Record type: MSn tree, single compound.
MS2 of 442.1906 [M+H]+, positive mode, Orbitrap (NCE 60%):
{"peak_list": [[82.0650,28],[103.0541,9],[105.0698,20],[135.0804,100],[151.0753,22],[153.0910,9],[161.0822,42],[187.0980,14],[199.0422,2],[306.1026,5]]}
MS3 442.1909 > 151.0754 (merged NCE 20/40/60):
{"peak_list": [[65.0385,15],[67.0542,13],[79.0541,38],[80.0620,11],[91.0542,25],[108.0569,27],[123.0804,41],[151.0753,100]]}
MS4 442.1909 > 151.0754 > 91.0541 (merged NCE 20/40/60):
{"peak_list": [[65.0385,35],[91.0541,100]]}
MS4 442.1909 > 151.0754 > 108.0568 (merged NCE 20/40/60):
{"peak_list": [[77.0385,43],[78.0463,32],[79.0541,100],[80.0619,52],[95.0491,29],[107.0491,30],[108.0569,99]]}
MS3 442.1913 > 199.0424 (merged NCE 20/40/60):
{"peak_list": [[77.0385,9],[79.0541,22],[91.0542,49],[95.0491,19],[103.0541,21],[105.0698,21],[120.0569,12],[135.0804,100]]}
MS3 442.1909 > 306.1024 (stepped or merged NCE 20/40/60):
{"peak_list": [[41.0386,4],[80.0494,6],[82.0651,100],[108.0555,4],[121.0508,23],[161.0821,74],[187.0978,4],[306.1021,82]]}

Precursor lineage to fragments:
C22H28N5O3S+ -(C13H17N5)-> C9H11O3S+
{"formula": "C22H27N5O3S", "smiles": "c1(C)cc(OC)c(C)cc1S(=O)(=O)N1CCC(c2nnc3ccc(C4CC4)nn23)CC1"}
